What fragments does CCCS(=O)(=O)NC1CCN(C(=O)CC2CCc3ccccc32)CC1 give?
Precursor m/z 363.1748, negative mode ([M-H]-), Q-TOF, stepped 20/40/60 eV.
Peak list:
# m/z (Th)	Int.	assignment
363.1751	1.000	C19H27N2O3S-
205.1019	0.743	C8H17N2O2S-
202.1240	0.045	C13H16NO-
174.0924	0.052	C11H12NO-
163.0552	0.144
162.0470	0.043	C5H10N2O2S-
64.9706	0.021	HO2S-
63.9635	0.040	O2S-
Ion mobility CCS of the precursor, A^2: 198.9
